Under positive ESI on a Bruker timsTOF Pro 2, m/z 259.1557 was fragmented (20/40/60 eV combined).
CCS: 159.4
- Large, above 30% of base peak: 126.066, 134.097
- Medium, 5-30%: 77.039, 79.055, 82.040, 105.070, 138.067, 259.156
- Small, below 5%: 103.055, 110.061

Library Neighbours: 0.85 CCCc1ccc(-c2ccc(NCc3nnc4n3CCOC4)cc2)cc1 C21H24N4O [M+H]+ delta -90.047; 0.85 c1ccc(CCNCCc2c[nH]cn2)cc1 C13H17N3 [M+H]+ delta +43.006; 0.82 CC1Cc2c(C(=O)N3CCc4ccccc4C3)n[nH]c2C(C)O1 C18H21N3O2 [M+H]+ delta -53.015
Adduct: [M+H]+
Candidate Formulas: C14H18N4O (+1.4 ppm), C11H19FN4O2 (-3.0 ppm), C12H23N2O2P (-5.0 ppm), C9H18F4N4 (+6.4 ppm); 10 CHNOPSFCl formulas within 10 ppm
Formula: C14H18N4O
Smiles: C1OCCn2c(CNc3c(C)cccc3C)nnc21
